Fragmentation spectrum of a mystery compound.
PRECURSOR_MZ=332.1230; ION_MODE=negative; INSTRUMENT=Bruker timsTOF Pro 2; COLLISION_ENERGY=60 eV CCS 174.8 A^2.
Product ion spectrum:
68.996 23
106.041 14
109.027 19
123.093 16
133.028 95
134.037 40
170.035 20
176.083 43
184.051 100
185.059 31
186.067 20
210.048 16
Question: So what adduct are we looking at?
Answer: [M-H]-
Question: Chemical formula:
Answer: C14H18F3N3O3
Question: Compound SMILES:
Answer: C(=O)(c1cnn(C(C)C)c1C)N1CCC(C(=O)O)(C(F)(F)F)C1
